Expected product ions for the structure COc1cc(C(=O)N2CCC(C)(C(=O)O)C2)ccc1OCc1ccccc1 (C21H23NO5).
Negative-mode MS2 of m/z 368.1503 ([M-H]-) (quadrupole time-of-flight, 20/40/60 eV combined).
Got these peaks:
- > 30 %: 163.0273, 178.0509, 233.1056, 368.1498
- 5–30 %: 217.0744, 232.0978, 277.0956, 324.1599
- ≤ 5 %: 107.0139, 122.0367
